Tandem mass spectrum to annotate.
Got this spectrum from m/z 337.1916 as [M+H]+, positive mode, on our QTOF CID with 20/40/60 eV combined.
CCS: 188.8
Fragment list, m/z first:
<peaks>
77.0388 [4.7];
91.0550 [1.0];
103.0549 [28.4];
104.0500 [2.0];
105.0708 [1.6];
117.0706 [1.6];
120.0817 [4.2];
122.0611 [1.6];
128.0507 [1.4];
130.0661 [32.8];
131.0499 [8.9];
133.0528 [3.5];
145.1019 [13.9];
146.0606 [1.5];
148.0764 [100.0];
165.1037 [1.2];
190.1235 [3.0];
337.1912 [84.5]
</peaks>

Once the [M+H]+ adduct is accounted for, M = 337.1916 - 1.0073 = 336.1843 Da.
Considering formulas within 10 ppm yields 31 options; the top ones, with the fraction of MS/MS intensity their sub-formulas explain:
C21H24N2O2 +1.6 ppm, 98%
C18H25FN2O3 -1.8 ppm, 98%
C14H21FN8O +6.2 ppm, 98%
Candidate C21H24N2O2 preferred (+1.6 ppm, RDBE 11); candidates such as C18H25FN2O3 achieve the same coverage only with more heteroatom kinds.
Can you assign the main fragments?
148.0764 C9H10NO+, loss of C12H15NO
145.1019 C11H13+, loss of C10H12N2O2
131.0499 C9H7O+, loss of C12H18N2O
130.0661 C9H8N+, loss of C12H17NO2
120.0817 C8H10N+, loss of C13H15NO2
103.0549 C8H7+, loss of C13H18N2O2
77.0388 C6H5+, loss of C15H20N2O2; phenyl
Explained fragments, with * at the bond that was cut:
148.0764 *C1CCCc2[nH]c(=O)ccc21
145.1019 *Cc1ccc2c(c1)CCCC2
Verdict: c1(=O)ccc2c([nH]1)CCCC2NC(=O)Cc1ccc2c(c1)CCCC2 (formula C21H24N2O2).
